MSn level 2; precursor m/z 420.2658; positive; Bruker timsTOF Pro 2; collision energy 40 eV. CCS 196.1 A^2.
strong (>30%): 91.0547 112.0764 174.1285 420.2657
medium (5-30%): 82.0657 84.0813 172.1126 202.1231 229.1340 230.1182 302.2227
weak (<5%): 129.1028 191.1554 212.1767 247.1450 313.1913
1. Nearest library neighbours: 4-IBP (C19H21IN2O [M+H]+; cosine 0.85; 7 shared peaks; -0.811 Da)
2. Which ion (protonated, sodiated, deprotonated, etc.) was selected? [M+H]+
3. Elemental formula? C26H33N3O2
4. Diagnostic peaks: 91.0547 = benzyl/tropylium, 84.0813 = tetrahydropyridinium (piperidine type)
5. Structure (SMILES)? C1C(C(=O)NC2CCN(Cc3ccccc3)CC2)CCCN1C(=O)Cc1ccccc1
